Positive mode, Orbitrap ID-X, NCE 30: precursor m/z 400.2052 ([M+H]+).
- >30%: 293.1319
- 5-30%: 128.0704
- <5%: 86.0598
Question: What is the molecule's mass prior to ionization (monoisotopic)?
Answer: 399.1980
Question: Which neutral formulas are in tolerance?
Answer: C22H29N3O2S (-0.3 ppm), C22H26F5N (-1.5 ppm), C14H28ClF2N7O2 (+4.5 ppm), C27H26FNO (-4.8 ppm); 39 CHNOPSFCl formulas within 5 ppm
Question: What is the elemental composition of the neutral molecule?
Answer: C22H29N3O2S
Question: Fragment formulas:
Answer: 293.1319 C15H21N2O2S+
Question: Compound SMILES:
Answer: CC(C)NC(=O)CSc1ccccc1C(=O)N(C)CCN(C)c1ccccc1
